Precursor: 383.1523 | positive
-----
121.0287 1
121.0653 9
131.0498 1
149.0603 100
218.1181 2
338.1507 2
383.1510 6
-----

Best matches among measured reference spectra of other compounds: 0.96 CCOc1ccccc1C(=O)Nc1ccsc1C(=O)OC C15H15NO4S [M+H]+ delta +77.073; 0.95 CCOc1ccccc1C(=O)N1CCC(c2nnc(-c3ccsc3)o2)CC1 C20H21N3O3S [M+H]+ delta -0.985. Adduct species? [M+H]+. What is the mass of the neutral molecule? 382.1441. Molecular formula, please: C20H19FN4O3. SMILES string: c1ccc(C(=O)N2CCCC2c2nc(-c3ccc(F)cn3)no2)c(OCC)c1. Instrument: Bruker timsTOF Pro 2. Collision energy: 20 eV. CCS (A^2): 187.0.
